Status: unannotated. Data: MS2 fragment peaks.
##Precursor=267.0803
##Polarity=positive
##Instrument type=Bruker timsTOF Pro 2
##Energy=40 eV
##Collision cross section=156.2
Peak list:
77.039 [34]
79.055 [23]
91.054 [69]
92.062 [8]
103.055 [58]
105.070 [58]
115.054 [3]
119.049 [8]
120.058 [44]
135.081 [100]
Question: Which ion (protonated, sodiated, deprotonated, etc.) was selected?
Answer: [M+H]+
Question: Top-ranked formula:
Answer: C12H14N2O3S
Question: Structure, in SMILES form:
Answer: COc1cc(S(=O)(=O)n2cccn2)c(C)cc1C
Question: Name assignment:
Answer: 1-(5-methoxy-2,4-dimethylbenzenesulfonyl)-1H-pyrazole
